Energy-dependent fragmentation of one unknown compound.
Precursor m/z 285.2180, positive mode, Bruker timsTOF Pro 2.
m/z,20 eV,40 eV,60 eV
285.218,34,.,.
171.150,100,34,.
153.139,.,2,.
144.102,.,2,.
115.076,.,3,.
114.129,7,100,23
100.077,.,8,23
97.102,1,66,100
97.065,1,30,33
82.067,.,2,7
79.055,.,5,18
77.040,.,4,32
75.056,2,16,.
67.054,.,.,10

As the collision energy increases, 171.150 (C9H19N2O+) gives way to 97.102 (C7H13+) as the dominant ion.
How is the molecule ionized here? [M+H]+
Main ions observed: 171.150 C9H19N2O+, 114.129 C7H16N+, 100.077 C5H10NO+, 97.102 C7H13+, 97.065 C6H9O+, 79.055 C6H7+, 77.040 C6H5+, 75.056 C2H7N2O+
MolecularFormula: C15H28N2O3
Q: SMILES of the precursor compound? CC1CCC(NC(=O)CNC2(CO)CCOCC2)CC1
